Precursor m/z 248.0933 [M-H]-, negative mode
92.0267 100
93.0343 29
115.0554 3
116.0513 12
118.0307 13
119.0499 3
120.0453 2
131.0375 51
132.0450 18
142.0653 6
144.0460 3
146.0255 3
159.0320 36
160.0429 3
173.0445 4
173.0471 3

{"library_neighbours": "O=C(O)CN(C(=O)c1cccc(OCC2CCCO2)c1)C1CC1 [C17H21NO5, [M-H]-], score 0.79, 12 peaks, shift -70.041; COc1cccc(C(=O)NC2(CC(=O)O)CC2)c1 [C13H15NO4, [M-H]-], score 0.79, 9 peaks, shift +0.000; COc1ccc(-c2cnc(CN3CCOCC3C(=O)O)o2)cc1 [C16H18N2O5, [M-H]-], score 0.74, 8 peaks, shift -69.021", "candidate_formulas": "C13H15NO4 (+1.9 ppm), C7H16N5O3P (+6.0 ppm), C11H12FN5O (-8.1 ppm); 10 CHNOPSFCl formulas within 10 ppm", "formula": "C13H15NO4", "fragments": "159.0320 C9H5NO2-; 132.0450 C8H6NO-; 131.0375 C8H5NO-; 93.0343 C6H5O-; 92.0267 C6H4O-", "smiles": "COc1cccc(C(=O)N(CC(=O)O)C2CC2)c1", "instrument": "Bruker timsTOF Pro 2", "collision_energy": "60 eV", "ccs": "155.7"}
